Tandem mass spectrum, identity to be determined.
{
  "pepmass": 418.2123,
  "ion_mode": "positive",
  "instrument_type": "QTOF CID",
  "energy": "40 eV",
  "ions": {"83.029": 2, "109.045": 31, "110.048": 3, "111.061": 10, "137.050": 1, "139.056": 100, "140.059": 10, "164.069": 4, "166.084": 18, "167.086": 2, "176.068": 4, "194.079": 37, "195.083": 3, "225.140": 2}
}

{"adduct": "[M+H]+", "formula": "C20H27F4N3O2", "groups": "amide, methoxy, tertiary amine, benzene ring, piperidine, piperazine, trifluoromethyl", "smiles": "COc1ccc(F)cc1CN1CCN(C(=O)C2CCN(CC(F)(F)F)CC2)CC1", "name": "1-[(5-fluoro-2-methoxyphenyl)methyl]-4-[1-(2,2,2-trifluoroethyl)piperidine-4-carbonyl]piperazine"}
